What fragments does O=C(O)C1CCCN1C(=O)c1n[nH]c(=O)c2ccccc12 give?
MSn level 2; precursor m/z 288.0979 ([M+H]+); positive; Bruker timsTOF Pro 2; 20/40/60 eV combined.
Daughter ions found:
70.0654 175 C4H8N+
90.0341 926
116.0709 25 C5H10NO2+
117.0452 387 C7H5N2+
145.0403 999 C8H5N2O+
173.0356 542 C9H5N2O2+
242.0933 946 C13H12N3O2+
288.0987 627 C14H14N3O4+
Ion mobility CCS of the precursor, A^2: 160.5
